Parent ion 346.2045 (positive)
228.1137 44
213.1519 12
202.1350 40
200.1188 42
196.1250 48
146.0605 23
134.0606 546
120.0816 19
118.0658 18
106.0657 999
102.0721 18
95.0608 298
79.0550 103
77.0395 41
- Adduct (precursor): [M+H]+
- Formula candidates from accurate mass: C20H28ClN3 (+0.1 ppm), C18H24FN5O (+2.1 ppm), C19H33Cl2N (-5.2 ppm), C21H23N5 (+5.4 ppm), C13H30F2N3O3P (-6.0 ppm); 27 CHNOPSFCl formulas within 10 ppm
- Which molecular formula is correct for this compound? C18H24FN5O
- Formula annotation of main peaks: 228.1137 C13H14N3O+, 200.1188 C12H14N3+, 196.1250 C10H15FN3+, 134.0606 C8H8NO+, 95.0608 C5H7N2+
- Can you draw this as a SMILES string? Cn1nccc1CN1CC(F)CC1CNC(=O)c1cc[nH]c1C1CC1
- Instrument: Bruker timsTOF Pro 2
- Energy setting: 40 eV
- CCS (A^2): 180.3
